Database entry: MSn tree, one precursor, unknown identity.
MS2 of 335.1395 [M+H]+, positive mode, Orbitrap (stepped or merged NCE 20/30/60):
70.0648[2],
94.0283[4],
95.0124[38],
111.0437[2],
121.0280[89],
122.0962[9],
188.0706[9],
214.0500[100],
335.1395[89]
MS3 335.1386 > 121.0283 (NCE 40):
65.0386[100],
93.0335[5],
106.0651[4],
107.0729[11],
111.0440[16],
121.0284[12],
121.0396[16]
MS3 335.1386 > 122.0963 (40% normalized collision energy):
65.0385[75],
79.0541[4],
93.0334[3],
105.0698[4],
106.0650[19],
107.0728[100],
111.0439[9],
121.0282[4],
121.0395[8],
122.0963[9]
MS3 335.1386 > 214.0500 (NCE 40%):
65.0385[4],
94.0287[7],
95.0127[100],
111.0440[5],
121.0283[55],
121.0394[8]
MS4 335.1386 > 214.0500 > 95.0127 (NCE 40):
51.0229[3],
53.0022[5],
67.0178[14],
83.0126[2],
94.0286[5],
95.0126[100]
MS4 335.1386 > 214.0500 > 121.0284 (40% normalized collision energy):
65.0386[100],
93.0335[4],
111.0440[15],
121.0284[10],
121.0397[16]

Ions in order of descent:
C20H19N2O3+ -(C12H7NO3)-> C8H12N+
C20H19N2O3+ -(C8H11N)-> C12H8NO3+ -(C7H5NO)-> C5H3O2+
1. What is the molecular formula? C20H18N2O3
2. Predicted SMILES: Cc1cc(C)cc(NC(=O)c2ccc(NC(=O)c3ccco3)cc2)c1
